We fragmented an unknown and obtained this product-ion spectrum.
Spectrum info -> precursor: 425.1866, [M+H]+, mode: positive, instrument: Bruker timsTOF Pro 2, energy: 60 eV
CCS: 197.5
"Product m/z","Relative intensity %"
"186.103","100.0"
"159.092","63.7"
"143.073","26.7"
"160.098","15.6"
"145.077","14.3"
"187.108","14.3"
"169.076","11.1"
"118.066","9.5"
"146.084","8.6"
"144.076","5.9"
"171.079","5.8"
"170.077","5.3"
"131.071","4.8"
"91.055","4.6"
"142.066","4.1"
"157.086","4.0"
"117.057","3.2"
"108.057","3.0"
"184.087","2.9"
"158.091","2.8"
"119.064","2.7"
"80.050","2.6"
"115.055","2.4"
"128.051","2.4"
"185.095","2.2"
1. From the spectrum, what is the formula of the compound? C22H25ClN6O
2. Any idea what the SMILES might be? Cc1cc(C)n(-c2ccc(CNc3ncc(C(=O)N4CCCCC4)cc3Cl)cn2)n1
3. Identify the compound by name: 3-chloro-N-{[6-(3,5-dimethyl-1H-pyrazol-1-yl)pyridin-3-yl]methyl}-5-(piperidine-1-carbonyl)pyridin-2-amine
